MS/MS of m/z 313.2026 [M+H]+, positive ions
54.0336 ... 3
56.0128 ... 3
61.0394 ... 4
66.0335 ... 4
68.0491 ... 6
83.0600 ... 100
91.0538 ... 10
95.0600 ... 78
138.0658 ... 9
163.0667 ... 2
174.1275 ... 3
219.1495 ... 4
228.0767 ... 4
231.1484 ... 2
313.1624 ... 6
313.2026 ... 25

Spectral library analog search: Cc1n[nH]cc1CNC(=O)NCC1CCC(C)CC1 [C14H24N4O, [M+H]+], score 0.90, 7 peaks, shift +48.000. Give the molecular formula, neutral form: C18H24N4O. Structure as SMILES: Cc1[nH]ncc1CNC(=O)NC1CCC(c2ccccc2)CC1. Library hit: 3-[(3-methyl-1H-pyrazol-4-yl)methyl]-1-(4-phenylcyclohexyl)urea. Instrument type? Orbitrap ID-X. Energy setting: stepped or merged NCE 20/30/60.
